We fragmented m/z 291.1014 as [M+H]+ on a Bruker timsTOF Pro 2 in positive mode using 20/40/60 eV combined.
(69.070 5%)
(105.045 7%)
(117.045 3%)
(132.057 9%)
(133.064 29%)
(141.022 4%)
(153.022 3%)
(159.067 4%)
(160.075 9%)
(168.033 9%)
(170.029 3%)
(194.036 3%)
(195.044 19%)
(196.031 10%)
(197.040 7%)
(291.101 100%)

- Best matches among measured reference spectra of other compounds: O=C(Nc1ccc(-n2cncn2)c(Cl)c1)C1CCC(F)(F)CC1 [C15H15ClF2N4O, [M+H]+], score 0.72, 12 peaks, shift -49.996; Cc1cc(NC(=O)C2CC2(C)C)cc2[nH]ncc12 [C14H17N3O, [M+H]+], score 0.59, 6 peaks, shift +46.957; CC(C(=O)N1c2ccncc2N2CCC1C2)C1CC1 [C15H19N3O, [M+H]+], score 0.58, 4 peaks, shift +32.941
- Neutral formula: C14H15ClN4O
- SMILES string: O=C(Nc1ccc(-n2cncn2)c(Cl)c1)C1CCCC1
